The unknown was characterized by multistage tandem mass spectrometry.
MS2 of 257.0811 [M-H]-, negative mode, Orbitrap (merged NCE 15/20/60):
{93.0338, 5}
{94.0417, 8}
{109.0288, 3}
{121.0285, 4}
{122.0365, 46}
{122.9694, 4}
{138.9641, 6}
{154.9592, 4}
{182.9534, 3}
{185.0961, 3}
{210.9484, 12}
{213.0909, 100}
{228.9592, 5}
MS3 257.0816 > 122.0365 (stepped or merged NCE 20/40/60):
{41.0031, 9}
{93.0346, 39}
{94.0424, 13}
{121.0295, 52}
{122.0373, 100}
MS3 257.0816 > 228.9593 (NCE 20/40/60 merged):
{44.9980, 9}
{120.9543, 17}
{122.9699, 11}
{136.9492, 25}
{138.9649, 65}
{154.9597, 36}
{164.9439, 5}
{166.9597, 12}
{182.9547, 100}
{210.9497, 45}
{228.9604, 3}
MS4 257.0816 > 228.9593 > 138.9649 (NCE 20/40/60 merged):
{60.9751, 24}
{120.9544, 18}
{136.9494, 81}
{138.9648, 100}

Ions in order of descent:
C15H13O4- -(C8H7O2)-> C7H6O2-
Neutral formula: C15H14O4
What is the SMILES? O(Cc1ccccc1)c1ccc(CC(=O)O)cc1O
